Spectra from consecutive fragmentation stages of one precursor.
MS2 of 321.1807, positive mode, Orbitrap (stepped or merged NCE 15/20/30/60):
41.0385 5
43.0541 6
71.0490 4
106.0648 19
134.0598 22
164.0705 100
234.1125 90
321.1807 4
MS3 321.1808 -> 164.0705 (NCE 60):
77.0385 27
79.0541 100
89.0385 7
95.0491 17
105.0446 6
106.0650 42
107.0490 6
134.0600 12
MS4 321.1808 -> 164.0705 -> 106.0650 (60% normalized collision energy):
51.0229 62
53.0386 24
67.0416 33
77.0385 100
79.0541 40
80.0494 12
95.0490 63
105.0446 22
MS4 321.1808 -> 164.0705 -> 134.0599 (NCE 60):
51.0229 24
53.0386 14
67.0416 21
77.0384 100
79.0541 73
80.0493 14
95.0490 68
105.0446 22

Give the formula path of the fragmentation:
C17H25N2O4+ -(C8H15NO2)-> C9H10NO2+ -(C2H2O2)-> C7H8N+
C17H25N2O4+ -(C8H15NO2)-> C9H10NO2+ -(CH2O)-> C8H8NO+
Adduct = [M+H]+
Formula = C17H24N2O4
Smiles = CC(C)C(=O)NCC(c1ccc2c(c1)OCO2)N1CCOCC1
